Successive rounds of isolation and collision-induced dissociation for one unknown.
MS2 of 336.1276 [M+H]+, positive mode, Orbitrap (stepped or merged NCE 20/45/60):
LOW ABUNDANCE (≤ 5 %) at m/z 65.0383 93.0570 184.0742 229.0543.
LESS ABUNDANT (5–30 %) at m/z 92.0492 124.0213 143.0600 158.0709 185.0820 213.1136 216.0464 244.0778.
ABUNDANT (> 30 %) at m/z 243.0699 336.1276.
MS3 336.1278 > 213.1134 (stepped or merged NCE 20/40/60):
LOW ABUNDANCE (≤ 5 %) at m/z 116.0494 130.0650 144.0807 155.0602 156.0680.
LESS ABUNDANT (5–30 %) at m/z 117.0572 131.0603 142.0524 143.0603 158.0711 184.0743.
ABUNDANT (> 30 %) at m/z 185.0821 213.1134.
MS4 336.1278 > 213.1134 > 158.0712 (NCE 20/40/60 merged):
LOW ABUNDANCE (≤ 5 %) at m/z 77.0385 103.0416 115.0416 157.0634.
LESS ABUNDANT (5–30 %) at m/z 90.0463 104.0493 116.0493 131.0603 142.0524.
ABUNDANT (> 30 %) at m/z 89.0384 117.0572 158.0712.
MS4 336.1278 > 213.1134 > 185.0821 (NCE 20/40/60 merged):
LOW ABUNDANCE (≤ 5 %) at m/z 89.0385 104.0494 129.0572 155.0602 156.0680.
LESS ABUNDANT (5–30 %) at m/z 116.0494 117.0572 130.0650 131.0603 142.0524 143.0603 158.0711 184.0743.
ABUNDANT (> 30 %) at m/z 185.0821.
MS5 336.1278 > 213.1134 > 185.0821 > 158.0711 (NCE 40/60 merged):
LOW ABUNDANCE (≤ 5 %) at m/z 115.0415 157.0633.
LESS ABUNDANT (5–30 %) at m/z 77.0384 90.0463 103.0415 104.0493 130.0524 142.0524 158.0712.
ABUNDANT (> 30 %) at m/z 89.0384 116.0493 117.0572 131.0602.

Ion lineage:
C18H18N5S+ -(C6H5NS)-> C12H13N4+ -(C3H5N)-> C9H8N3+
C18H18N5S+ -(C6H5NS)-> C12H13N4+ -(C2H4)-> C10H9N4+ -(CHN)-> C9H8N3+
Formula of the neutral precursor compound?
C18H17N5S
Structure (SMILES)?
C(Sc1nnc(-c2c[nH]c3ccccc23)n1CC)c1cccnc1
